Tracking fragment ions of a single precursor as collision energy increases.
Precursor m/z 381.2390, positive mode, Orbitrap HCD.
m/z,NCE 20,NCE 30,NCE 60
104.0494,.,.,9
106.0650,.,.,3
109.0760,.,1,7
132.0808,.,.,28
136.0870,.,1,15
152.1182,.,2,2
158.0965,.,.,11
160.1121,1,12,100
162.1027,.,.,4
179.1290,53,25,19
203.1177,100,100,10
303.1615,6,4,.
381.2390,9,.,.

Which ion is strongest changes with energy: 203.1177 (C12H15N2O+) at the low end, 160.1121 (C11H14N+) at the high end.
adduct: [M+H]+
formula: C21H28N6O
smiles: Cc1nccc(N2CCN(C(=O)NC3CCCN(c4ccccc4)C3)CC2)n1
